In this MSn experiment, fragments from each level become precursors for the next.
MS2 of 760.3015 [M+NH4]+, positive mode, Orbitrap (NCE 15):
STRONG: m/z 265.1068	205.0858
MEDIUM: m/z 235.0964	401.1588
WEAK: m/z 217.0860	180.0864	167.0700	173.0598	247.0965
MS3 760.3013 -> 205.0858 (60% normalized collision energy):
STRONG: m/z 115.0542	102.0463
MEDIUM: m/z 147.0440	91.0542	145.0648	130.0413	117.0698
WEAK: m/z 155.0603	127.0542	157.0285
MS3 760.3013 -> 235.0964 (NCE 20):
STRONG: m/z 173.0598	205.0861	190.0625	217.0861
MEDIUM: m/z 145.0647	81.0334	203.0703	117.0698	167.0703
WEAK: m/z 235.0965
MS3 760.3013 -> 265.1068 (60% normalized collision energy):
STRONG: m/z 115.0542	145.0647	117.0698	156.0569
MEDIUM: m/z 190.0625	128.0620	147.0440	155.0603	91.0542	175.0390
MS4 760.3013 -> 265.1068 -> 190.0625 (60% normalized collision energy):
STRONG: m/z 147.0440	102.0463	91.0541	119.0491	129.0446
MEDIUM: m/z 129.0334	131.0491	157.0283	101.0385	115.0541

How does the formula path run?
C34H50NO18+ -(C22H37NO15)-> C12H13O3+
C34H50NO18+ -(C21H35NO14)-> C13H15O4+
C34H50NO18+ -(C20H33NO13)-> C14H17O5+ -(C3H7O2)-> C11H10O3+
Neutral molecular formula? C34H46O18
Biosynthetic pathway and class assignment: Shikimates and Phenylpropanoids / Lignans / Furofuranoid lignans
Suggested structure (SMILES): COc1cc(C2OCC3C(c4cc(OC)c(OC5OC(CO)C(O)C(O)C5O)c(OC)c4)OCC23)cc(OC)c1OC1OC(CO)C(O)C(O)C1O
What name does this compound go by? Liriodendrin
What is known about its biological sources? Eleutherococcus senticosus, Viscum album, among others
